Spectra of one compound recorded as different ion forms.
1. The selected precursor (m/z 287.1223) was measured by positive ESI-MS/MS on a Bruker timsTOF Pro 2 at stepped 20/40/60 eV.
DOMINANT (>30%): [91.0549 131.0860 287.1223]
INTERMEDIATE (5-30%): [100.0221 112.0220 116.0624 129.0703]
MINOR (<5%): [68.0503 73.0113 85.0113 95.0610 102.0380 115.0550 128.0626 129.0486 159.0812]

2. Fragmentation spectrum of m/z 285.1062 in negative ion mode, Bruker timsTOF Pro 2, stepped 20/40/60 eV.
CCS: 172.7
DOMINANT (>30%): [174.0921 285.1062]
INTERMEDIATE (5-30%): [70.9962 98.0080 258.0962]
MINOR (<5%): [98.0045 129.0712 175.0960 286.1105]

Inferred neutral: 286.1150 from 287.1223 as [M+H]+, 286.1135 from 285.1062 as [M-H]-
Question: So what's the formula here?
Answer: C16H18N2OS
Question: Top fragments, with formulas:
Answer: from the [M+H]+ precursor, 131.0860 C10H11+, 116.0624 C9H8+, 112.0220 C5H6NS+, 100.0221 C4H6NS+, 91.0549 C7H7+
Question: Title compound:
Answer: N-[(4-methyl-1,3-thiazol-5-yl)methyl]-1,2,3,4-tetrahydronaphthalene-2-carboxamide
Question: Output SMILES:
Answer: O=C(NCc1scnc1C)C1CCc2ccccc2C1
